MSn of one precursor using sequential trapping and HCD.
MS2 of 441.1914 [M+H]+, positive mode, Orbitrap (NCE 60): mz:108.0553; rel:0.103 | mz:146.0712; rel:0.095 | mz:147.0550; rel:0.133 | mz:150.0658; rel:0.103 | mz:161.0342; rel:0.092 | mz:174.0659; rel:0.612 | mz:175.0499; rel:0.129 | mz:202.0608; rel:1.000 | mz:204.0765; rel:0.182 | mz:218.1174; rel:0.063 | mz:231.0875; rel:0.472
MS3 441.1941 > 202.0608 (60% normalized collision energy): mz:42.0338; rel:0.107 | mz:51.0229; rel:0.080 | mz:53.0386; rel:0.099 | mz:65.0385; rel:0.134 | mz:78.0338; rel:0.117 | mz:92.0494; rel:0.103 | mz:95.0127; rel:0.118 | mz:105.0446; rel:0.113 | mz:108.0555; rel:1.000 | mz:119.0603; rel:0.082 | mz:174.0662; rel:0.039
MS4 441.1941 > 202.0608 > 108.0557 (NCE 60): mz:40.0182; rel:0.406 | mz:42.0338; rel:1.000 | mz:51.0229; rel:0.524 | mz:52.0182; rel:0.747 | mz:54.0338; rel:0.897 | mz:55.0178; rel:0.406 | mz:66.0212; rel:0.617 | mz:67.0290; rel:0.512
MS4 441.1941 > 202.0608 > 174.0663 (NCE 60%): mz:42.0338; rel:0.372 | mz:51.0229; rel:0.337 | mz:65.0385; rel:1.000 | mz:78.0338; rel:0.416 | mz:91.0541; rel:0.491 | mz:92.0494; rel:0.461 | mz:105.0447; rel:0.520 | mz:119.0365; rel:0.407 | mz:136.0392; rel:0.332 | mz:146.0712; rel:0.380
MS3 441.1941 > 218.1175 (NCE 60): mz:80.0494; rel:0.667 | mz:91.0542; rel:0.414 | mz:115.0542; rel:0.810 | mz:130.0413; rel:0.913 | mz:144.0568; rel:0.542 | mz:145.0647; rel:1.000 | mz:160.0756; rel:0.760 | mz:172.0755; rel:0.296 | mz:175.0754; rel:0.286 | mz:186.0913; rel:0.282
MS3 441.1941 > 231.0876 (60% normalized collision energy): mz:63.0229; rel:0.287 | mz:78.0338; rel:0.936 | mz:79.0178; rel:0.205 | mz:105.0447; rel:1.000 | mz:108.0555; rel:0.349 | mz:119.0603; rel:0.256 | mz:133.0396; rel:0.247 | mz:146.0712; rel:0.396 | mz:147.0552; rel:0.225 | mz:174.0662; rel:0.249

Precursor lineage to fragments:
C23H26FN4O4+ -(C13H18FNO2)-> C10H8N3O2+ -(CO)-> C9H8N3O+
C23H26FN4O4+ -(C10H10FN3O2)-> C13H16NO2+
C23H26FN4O4+ -(C12H15FO2)-> C11H11N4O2+
FORMULA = C23H25FN4O4
SMILES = COc1cc(OC)cc(C2(F)CCN(C(=O)c3ccc(=O)n(-c4cnn(C)c4)c3)CC2)c1
